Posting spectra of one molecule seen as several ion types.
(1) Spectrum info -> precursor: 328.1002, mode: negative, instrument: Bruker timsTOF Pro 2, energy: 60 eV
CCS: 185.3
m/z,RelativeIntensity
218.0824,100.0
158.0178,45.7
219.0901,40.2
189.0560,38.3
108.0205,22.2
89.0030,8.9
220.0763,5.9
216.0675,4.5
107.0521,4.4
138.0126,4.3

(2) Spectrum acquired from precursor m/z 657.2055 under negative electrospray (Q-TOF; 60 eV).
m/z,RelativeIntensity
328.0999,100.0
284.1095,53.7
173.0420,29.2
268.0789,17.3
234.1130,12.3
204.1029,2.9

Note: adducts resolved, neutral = 329.1075 from 328.1002 as [M-H]-, 329.1064 from 657.2055 as [2M-H]-.
- What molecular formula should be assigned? C15H17F2NO5
- Assigned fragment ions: from the [M-H]- precursor, 219.0901 C12H13NO3-, 218.0824 C12H12NO3-, 189.0560 C11H9O3-, 138.0126 C7H3FO2-
- Which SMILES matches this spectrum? COc1cc(C(=O)N2CCC(C(=O)O)CC2)ccc1OC(F)F
